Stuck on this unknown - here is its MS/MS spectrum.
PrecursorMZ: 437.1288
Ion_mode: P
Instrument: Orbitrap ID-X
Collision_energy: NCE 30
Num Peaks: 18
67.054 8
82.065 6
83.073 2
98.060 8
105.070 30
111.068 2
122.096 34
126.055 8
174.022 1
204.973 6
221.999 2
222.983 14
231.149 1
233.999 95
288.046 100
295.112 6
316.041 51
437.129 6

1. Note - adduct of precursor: [M+H]+
2. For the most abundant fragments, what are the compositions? 316.041 C13H15ClNO4S+; 288.046 C12H15ClNO3S+; 233.999 C8H9ClNO3S+
3. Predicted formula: C21H25ClN2O4S
4. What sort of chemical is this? Benzenoids / Benzene and substituted derivatives
5. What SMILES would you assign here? COc1ccc(Cl)cc1S(=O)(=O)N1CCC(C(=O)NCCc2ccccc2)CC1
